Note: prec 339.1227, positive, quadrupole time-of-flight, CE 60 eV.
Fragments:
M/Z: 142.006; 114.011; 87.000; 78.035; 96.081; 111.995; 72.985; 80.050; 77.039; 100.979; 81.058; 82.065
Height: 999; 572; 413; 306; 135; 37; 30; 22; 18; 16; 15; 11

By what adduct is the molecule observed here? [M+H]+
Calculate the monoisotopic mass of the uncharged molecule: 338.1146
Precursor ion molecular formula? C15H20ClN4O3+
Major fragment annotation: 142.006 C6H5ClNO+; 114.011 C5H5ClN+; 111.995 C5H3ClN+; 96.081 C6H10N+; 78.035 C5H4N+
Neutral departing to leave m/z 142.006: C9H15N3O2
What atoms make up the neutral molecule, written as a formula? C15H19ClN4O3
Substructures: amide; alcohol; piperidine; aryl chloride
Predicted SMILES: Cc1noc(CC2(O)CCCN(C(=O)c3cc(Cl)cn3C)C2)n1
